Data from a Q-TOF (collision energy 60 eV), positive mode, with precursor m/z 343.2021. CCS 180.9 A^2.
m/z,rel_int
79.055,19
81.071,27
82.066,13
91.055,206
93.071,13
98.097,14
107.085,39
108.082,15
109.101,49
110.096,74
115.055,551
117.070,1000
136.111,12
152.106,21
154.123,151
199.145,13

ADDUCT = [M+H]+
FRAGMENTS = 154.123 C9H16NO+, 117.070 C9H9+, 115.055 C9H7+, 110.096 C7H12N+, 91.055 C7H7+
DIAGNOSTIC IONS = 91.055 = benzyl/tropylium
FORMULA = C20H26N2O3
GROUPS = amide; benzene ring; piperidine
SMILES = NC(=O)C1CCC(C2CCN(C(=O)C3Cc4ccccc4C3)CC2)O1
NAME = (2R,5S)-5-[1-(2,3-dihydro-1H-indene-2-carbonyl)piperidin-4-yl]oxolane-2-carboxamide
